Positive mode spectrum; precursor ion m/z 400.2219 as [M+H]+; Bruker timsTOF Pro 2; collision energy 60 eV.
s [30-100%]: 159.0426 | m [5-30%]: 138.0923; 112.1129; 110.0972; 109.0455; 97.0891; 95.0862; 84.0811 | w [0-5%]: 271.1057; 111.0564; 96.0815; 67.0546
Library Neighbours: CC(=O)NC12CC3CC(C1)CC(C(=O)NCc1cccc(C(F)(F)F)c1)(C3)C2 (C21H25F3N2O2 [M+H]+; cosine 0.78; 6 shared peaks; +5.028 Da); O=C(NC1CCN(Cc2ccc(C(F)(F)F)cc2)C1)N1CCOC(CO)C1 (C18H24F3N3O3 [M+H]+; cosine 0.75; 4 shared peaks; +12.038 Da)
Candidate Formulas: C15H34FN5O2S2 (+2.1 ppm), C20H28F3N3O2 (+3.2 ppm), C22H35ClFNS (-4.1 ppm); 67 CHNOPSFCl formulas within 10 ppm
Formula: C20H28F3N3O2
Precursor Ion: C20H29F3N3O2+
Groups: alcohol; tertiary amine; urea; benzene ring; pyrrolidine; trifluoromethyl
Smiles: CC(C)(O)C1CCCN1C(=O)NC1CCN(Cc2ccc(C(F)(F)F)cc2)C1
Name: 2-(2-hydroxypropan-2-yl)-N-(1-{[4-(trifluoromethyl)phenyl]methyl}pyrrolidin-3-yl)pyrrolidine-1-carboxamide
